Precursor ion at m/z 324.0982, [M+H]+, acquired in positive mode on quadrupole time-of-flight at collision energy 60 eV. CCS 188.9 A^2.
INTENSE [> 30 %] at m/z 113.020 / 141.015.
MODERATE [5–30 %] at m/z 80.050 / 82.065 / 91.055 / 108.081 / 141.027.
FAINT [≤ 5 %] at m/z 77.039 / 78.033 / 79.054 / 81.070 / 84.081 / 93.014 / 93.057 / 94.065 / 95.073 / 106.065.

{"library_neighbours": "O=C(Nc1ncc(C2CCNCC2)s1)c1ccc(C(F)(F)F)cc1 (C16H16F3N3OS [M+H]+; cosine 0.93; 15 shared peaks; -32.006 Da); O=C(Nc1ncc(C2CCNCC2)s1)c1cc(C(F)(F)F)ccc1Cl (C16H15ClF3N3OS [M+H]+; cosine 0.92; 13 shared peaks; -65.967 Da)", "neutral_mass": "323.0904", "formula": "C15H15F2N3OS", "fragments": "141.015 C7H3F2O+, 113.020 C6H3F2+, 82.065 C5H8N+", "groups": "amide, secondary amine, benzene ring, piperidine, thiazole, aryl fluoride", "smiles": "O=C(Nc1ncc(C2CCNCC2)s1)c1cc(F)cc(F)c1"}
